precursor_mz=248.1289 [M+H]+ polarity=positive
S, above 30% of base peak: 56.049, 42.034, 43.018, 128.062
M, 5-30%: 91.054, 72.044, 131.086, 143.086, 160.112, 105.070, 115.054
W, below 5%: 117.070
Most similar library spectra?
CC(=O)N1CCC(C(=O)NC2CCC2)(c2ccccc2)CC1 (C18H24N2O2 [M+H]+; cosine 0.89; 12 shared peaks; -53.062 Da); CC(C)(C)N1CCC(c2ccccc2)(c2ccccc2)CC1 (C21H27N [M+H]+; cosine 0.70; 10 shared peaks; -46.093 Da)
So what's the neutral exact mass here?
247.1208
What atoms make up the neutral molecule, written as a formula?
C14H17NO3
2D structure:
CC(=O)N1CCC(C(=O)O)(c2ccccc2)CC1
Instrument:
Orbitrap ID-X
CE:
NCE 60%
